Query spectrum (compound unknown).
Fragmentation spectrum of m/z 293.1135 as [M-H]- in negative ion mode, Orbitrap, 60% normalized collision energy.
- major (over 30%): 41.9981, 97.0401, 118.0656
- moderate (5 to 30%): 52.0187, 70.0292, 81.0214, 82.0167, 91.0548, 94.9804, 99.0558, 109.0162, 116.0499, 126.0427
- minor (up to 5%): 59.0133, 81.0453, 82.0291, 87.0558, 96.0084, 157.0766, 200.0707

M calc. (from [M-H]-): 293.1135 + 1.0073 = 294.1208 Da
Within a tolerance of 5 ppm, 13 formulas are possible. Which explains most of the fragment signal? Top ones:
C8H19N6O4P +0.8 ppm, 97%
C12H20F2N2O2S -2.0 ppm, 93%
C14H18N2O5 -2.7 ppm, 98%
We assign C14H18N2O5, which fits the MS/MS peaks best (-2.7 ppm; RDBE = 7).
Candidate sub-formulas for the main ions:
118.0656 C8H8N-, loss of C6H9NO5
97.0401 C4H5N2O-, loss of C10H12O4
81.0214 C4H3NO-, loss of C10H14NO4
70.0292 C3H4NO-, loss of C11H13NO4
41.9981 CNO-, loss of C13H17NO4; cyanate
Each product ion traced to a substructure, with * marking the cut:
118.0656 *NC(*)Cc1ccccc1
Identity: aspartame, C14H18N2O5, structure c1cccc(CC(NC(=O)C(N)CC(=O)O)C(=O)OC)c1.
